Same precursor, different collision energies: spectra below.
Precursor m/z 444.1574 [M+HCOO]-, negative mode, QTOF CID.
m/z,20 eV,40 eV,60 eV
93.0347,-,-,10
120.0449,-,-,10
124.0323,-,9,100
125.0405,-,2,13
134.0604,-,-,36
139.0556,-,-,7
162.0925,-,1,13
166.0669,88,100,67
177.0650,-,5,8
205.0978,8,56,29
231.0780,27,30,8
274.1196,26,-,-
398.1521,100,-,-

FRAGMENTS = 398.1521 C21H21FN3O4-, 274.1196 C14H16N3O3-, 231.0780 C12H11N2O3-, 205.0978 C11H13N2O2-, 166.0669 C9H9FNO-, 162.0925 C10H12NO-, 134.0604 C8H8NO-, 125.0405 C7H6FO-
FORMULA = C21H22FN3O4
SMILES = O=C(CNC(=O)N1CCOc2cc(F)ccc2C1)NC1CCOc2ccccc21
